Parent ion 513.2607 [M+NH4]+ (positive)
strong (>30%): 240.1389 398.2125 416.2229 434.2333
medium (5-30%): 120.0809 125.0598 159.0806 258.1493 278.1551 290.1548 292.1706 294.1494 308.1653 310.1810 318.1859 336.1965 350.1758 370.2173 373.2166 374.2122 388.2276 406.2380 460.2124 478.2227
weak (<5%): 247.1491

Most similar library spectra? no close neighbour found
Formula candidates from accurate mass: C21H30F5N5O3 (0.0 ppm), C25H34FNO8 (+0.1 ppm), C15H32F3N7O8 (+0.9 ppm), C16H36F3N7O3S2 (-0.9 ppm), C28H33NO7 (+2.4 ppm); 103 CHNOPSFCl formulas within 5 ppm
What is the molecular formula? C28H33NO7
Top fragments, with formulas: 478.2227 C28H32NO6+, 460.2124 C28H30NO5+, 434.2333 C27H32NO4+, 416.2229 C27H30NO3+, 406.2380 C26H32NO3+
Compound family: Cytochalasans
Structural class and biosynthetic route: Alkaloids; Pseudoalkaloids
Which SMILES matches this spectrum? CC1CC=CC2C3OC3(C)C(C)C3C(Cc4ccccc4)NC(=O)C23OC(=O)OC=CC(C)(O)C1=O
Documented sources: Mariannaea elegans, Aspergillus flavipes, Aspergillus clavatus, among others
MS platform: Orbitrap ID-X
CE: NCE 15%
